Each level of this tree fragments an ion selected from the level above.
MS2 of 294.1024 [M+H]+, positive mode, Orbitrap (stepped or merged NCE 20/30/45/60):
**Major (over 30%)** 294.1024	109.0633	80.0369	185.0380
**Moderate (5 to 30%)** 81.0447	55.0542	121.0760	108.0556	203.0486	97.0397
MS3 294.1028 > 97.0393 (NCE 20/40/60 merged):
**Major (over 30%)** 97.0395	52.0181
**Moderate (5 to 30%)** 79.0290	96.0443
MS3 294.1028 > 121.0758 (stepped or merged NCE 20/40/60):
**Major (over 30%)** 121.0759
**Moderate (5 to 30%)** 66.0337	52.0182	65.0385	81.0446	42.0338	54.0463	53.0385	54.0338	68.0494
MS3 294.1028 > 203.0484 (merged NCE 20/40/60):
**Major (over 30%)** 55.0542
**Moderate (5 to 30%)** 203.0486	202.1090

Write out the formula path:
C12H16N5O2S+ -(C5H7N3O2S)-> C7H9N2+
1. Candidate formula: C12H15N5O2S
2. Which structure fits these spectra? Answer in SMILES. CN(c1cnccn1)S(=O)(=O)c1cnn(C2CCC2)c1
